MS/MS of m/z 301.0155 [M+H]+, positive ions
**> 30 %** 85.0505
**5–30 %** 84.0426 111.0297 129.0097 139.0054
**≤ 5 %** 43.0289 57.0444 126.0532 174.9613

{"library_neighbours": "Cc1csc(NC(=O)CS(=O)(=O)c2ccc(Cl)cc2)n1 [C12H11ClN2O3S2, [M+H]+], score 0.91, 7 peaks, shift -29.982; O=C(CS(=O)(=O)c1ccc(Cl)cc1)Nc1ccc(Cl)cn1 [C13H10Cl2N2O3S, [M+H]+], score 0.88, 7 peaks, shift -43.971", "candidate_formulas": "C10H9ClN4O3S (-0.6 ppm), C8H11ClFN2O5P (+1.4 ppm), C10H7Cl2FN6 (-3.7 ppm); 38 CHNOPSFCl formulas within 5 ppm", "formula": "C10H9ClN4O3S", "fragments": "111.0297 C3H3N4O+; 85.0505 C2H5N4+; 84.0426 C2H4N4+", "rdbe": "8", "smiles": "C(=O)(CS(=O)(=O)c1ccc(Cl)cc1)Nc1ncn[nH]1", "name": "2-[(4-chlorophenyl)sulfonyl]-N-(1H-1,2,4-triazol-3-yl)acetamide", "instrument": "Orbitrap ID-X", "collision_energy": "60% (normalized)"}
